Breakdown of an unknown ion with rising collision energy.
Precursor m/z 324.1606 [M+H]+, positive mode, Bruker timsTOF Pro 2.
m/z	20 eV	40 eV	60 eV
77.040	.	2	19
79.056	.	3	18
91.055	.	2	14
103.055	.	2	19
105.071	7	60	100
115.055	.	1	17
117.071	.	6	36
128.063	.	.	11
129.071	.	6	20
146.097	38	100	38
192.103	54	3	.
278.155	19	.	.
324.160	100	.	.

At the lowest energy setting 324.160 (C20H22NO3+) is the base peak; at the highest, 105.071 (C8H9+) is.
Q: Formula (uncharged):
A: C20H21NO3
Q: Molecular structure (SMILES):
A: Cc1cccc(CC(=O)N2CCC(C(=O)O)(c3ccccc3)C2)c1
